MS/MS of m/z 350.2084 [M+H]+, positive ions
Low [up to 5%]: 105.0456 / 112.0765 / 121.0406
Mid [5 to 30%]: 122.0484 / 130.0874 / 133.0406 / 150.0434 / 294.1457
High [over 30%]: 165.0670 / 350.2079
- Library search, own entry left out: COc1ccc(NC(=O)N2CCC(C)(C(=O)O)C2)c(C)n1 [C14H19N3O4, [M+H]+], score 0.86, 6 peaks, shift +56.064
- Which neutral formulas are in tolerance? C18H27N3O4 (+2.8 ppm), C16H32FN3S2 (-3.0 ppm), C18H28ClN5 (-6.3 ppm); 29 CHNOPSFCl formulas within 10 ppm
- What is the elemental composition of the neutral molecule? C18H27N3O4
- Which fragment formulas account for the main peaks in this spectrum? 294.1457 C14H20N3O4+, 165.0670 C8H9N2O2+, 150.0434 C7H6N2O2+, 133.0406 C7H5N2O+, 130.0874 C6H12NO2+, 122.0484 C6H6N2O+, 105.0456 C6H5N2+
- Which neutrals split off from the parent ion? C4H8 (butene) to 294.1457
- What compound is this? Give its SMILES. c1cc(OC)nc(C)c1NC(=O)N1CCC(C(=O)OC(C)(C)C)CC1
- Instrument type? Bruker timsTOF Pro 2
- Energy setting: stepped 20/40/60 eV
